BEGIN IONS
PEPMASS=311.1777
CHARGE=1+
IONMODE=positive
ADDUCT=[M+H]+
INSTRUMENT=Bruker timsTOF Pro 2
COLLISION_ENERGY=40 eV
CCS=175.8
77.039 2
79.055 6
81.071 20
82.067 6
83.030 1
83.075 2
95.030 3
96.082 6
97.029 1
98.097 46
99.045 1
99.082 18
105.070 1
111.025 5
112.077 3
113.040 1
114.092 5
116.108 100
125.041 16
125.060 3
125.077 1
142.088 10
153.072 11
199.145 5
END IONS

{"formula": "C16H23FN2O3", "fragments": "125.041 C7H6FO+; 116.108 C6H14NO+; 99.082 C6H11O+; 98.097 C6H12N+; 81.071 C6H9+", "smiles": "CC(COc1ccc(F)cc1)NC(=O)N1CCC(C)C1CO"}
